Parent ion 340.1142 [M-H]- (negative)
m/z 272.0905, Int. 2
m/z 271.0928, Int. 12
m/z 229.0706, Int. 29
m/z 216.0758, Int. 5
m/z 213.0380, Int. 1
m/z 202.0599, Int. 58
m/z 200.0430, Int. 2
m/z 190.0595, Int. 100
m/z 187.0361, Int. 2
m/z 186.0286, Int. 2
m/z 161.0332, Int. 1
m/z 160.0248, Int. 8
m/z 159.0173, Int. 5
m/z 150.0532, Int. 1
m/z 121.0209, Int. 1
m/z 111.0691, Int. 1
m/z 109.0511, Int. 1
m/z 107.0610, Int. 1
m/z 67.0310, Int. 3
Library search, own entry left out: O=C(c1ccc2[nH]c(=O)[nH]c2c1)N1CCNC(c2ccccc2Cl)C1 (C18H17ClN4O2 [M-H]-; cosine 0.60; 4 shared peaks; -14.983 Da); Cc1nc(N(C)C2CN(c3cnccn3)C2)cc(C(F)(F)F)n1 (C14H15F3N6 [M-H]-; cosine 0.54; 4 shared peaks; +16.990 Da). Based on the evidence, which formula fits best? C13H14F3N7O. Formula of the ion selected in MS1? C13H13F3N7O-. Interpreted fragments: 271.0928 C10H10F3N6-, 202.0599 C8H7F3N3-, 190.0595 C7H7F3N3-, 159.0173 C6H2F3N2-. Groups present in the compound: lactam, pyrimidine, trifluoromethyl. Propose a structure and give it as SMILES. Cc1cc(C(F)(F)F)nc(N(C)Cc2nnc3n2CCNC3=O)n1. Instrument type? Bruker timsTOF Pro 2. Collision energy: 40 eV. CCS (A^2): 171.2.
